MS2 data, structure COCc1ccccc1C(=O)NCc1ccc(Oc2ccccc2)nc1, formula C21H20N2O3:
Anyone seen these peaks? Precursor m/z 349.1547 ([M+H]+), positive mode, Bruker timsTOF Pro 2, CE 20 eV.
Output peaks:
strong (>30%): 149.0605 184.0767
medium (5-30%): 288.1029 317.1292 349.1554
CCS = 187.8
